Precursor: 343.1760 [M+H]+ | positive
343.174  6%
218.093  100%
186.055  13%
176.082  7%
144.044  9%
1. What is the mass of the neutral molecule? 342.1692
2. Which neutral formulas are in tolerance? C10H26N6O5S (+0.5 ppm), C13H23ClN8O (+1.1 ppm), C18H22N4O3 (-1.4 ppm); 25 CHNOPSFCl formulas within 5 ppm
3. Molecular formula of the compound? C18H22N4O3
4. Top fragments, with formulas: 218.093 C11H12N3O2+; 186.055 C11H8NO2+; 176.082 C9H10N3O+; 144.044 C9H6NO+
5. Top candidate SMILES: Cc1onc(-c2ccccc2)c1C(=O)NNC(=O)NC1CCCCC1
6. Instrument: Orbitrap ID-X
7. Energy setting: 20% (normalized)
